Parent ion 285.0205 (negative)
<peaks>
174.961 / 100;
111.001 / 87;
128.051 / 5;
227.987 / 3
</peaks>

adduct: [M-H]-
neutral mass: 286.0291
formula: C10H11ClN4O2S
fragments: 174.961 C6H4ClO2S-, 111.001 C6H4Cl-
groups: sulfone; benzene ring; aryl chloride
smiles: CC(c1nnnn1C)S(=O)(=O)c1cccc(Cl)c1
name: 5-[1-(3-chlorobenzenesulfonyl)ethyl]-1-methyl-1H-1,2,3,4-tetrazole
instrument: Bruker timsTOF Pro 2
collision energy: 40 eV
ccs: 157.0
